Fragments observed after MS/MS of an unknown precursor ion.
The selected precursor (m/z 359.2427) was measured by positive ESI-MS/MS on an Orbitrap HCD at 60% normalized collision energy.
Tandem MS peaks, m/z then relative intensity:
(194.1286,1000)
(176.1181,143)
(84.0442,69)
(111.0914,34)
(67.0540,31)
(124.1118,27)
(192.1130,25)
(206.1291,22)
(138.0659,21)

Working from [M+H]+: M = 359.2427 - 1.0073 = 358.2354 Da.
Note: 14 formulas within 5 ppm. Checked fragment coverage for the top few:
C13H27FN10O +0.3 ppm, 100%
C15H31ClN8 -1.7 ppm, 85%
C20H30N4O2 -4.1 ppm, 100%
Parsimony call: C20H30N4O2 (-4.1 ppm, RDBE 8) beats C13H27FN10O, which covers the fragments equally but needs more heteroatom kinds.
Can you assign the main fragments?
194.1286 C10H16N3O+, loss of C10H15NO
176.1181 C10H14N3+, loss of C10H17NO2
84.0442 C4H6NO+, loss of C16H25N3O
67.0540 C5H7+, loss of C15H24N4O2
Candidate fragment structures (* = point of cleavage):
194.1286 *n1c(N2CCCCC2)nc(C)cc1=O
84.0442 *CCNC(=O)C*
Our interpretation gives N-[2-(CYCLOHEX-1-EN-1-YL)ETHYL]-2-[4-METHYL-6-OXO-2-(PIPERIDIN-1-YL)-1,6-DIHYDROPYRIMIDIN-1-YL]ACETAMIDE (C20H30N4O2): Cc1cc(=O)n(CC(=O)NCCC2=CCCCC2)c(N2CCCCC2)n1
